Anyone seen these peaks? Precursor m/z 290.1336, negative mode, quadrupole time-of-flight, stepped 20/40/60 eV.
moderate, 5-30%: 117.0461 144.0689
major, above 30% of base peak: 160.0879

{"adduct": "[M-H]-", "neutral_mass": "291.1405", "formula": "C15H21N3OS", "fragments": "160.0879 C9H10N3-; 144.0689 C9H8N2-; 117.0461 C7H5N2-", "groups": "amide, thioether, benzene ring, imidazole", "name": "N-[(1S)-1-(1H-1,3-benzodiazol-2-yl)ethyl]-2-(tert-butylsulfanyl)acetamide", "smiles": "CC(NC(=O)CSC(C)(C)C)c1nc2ccccc2[nH]1"}
